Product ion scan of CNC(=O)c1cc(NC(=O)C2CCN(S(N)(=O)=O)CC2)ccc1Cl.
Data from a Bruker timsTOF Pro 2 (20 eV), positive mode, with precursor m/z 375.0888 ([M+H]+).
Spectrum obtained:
ms2 = [(375.088, 0.08, "C14H20ClN4O4S+"), (359.061, 0.03, "C13H16ClN4O4S+"), (358.062, 1.00, "C14H17ClN3O4S+"), (330.068, 0.20, "C13H17ClN3O3S+"), (296.117, 0.59, "C14H19ClN3O2+"), (191.049, 0.22), (185.048, 0.24, "C8H10ClN2O+"), (165.046, 0.03), (163.054, 0.16, "C5H11N2O2S+"), (112.077, 0.09, "C6H10NO+"), (77.038, 0.03, "C6H5+")]
